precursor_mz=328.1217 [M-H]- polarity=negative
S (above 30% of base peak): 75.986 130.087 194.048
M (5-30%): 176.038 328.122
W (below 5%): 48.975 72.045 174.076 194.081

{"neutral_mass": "329.1297", "formula": "C15H23NO5S", "precursor_ion": "C15H22NO5S-", "smiles": "COc1ccc(CCS(=O)(=O)NCC2(O)CCOCC2)cc1", "instrument": "Orbitrap ID-X", "collision_energy": "NCE 20%"}
